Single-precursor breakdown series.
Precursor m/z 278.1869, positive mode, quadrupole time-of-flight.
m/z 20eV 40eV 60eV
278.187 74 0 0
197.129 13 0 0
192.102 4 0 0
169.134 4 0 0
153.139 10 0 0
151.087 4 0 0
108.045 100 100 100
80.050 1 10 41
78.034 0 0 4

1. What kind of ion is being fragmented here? [M+H]+
2. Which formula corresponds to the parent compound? C15H23N3O2
3. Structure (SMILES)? Cn1cccc1C(=O)N1CCN(C2CCCC2O)CC1
